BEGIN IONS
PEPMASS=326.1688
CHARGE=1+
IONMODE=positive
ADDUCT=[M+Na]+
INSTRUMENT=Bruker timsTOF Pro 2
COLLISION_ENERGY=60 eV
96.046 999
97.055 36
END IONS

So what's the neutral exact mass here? 303.1808
What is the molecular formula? C14H21N7O
Assign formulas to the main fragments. 96.046 C5H6NO+
Identify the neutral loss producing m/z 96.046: C9H15N6Na
Total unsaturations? 8
In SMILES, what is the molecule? CCNCc1cn(C2CCCN(c3cnn(C)c3)C2=O)nn1
